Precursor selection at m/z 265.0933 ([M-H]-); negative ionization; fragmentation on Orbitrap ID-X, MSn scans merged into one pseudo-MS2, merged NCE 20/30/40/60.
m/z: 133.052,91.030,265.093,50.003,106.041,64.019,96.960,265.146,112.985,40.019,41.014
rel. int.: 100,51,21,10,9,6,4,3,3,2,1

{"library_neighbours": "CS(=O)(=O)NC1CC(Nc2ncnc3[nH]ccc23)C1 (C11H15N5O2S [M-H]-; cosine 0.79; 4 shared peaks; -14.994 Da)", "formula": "C11H14N4O4", "precursor_ion": "C11H13N4O4-", "fragments": "133.052 C6H5N4-", "rdbe": "7", "name": "tubercidin", "smiles": "Nc1ncnc2c1ccn2C1OC(CO)C(O)C1O", "reported_from": "Streptomyces tubercidicus, Plectonema radiosum, Hassallia byssoidea, Streptomyces sparsogenes"}
